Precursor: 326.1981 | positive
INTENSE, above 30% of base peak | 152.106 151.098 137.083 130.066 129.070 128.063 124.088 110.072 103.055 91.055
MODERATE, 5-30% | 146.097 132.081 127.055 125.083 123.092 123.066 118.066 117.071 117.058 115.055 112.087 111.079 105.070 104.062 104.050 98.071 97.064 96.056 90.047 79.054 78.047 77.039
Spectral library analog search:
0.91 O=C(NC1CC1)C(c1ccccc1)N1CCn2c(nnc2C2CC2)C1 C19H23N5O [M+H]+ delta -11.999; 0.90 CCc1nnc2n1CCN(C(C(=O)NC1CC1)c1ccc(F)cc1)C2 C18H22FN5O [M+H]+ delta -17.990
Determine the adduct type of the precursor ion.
[M+H]+
Molecular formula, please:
C18H23N5O
Major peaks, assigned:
151.098 C7H11N4+, 137.083 C6H9N4+, 129.070 C10H9+, 128.063 C10H8+, 124.088 C6H10N3+, 110.072 C5H8N3+, 103.055 C8H7+, 91.055 C7H7+
Can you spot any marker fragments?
91.055 = benzyl/tropylium
Output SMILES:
c12nnc(CC)n1CCN(C(C(=O)NC1CC1)c1ccccc1)C2
MS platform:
Bruker timsTOF Pro 2
Collision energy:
60 eV
CCS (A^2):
178.5
